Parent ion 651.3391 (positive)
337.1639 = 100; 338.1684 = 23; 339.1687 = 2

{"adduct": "[2M+Na]+", "formula": "C17H22N4O2", "fragments": "337.1639 C17H22N4NaO2+", "instrument": "Bruker timsTOF Pro 2", "collision_energy": "20/40/60 eV combined", "ccs": "252.1"}
